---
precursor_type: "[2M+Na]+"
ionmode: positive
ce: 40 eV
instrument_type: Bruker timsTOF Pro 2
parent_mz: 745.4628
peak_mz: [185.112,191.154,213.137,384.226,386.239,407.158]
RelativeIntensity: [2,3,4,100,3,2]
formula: C20H31N3O3
fragments: 384.226 C20H31N3NaO3+; 213.137 C14H17N2+
groups: methoxy, aniline nitrogen, urea, benzene ring
smiles: CCC1CN(C)c2ccccc2CN1C(=O)NCC1(OC)CCOCC1
name: 3-ethyl-N-[(4-methoxyoxan-4-yl)methyl]-1-methyl-2,3,4,5-tetrahydro-1H-1,4-benzodiazepine-4-carboxamide
